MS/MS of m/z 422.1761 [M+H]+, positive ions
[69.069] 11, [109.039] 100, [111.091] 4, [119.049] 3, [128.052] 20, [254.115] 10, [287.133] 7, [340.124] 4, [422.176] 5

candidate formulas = C18H32NO6PS (+0.1 ppm), C16H26F2N5O4P (-0.5 ppm), C16H34F2NO3PS2 (+0.6 ppm), C21H23N7OS (+0.8 ppm), C17H29Cl2F4N3 (+3.2 ppm); 70 CHNOPSFCl formulas within 5 ppm
formula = C21H23N7OS
fragments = 340.124 C17H18N5OS+; 109.039 C5H5N2O+; 69.069 C5H9+
groups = amide; benzene ring; piperidine; imidazole; pyrazole
smiles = Cc1cccc(-c2nc3sc(N4CCCCC4)nn3c2NC(=O)c2ccnn2C)c1
instrument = Orbitrap ID-X
collision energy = 45% (normalized)
